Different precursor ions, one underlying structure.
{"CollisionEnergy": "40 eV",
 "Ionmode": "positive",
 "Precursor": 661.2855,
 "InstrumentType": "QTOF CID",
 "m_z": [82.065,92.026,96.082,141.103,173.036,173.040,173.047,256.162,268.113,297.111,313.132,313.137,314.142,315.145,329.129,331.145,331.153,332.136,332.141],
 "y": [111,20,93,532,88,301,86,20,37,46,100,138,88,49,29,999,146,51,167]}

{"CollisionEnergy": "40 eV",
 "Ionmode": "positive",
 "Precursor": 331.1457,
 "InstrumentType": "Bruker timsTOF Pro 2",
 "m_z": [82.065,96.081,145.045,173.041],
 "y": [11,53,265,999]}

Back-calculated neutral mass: 330.1391 from 661.2855 as [2M+H]+, 330.1384 from 331.1457 as [M+H]+.
1. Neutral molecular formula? C18H19FN2O3
2. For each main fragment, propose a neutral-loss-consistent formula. from the [2M+H]+ precursor, 331.145 C18H20FN2O3+, 173.040 C11H6FO+, 141.103 C7H13N2O+, 96.082 C6H10N+, 82.065 C5H8N+
3. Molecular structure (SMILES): N1(C(=O)c2ccc(F)c3ccccc23)CCCC(O)(CC(N)=O)C1
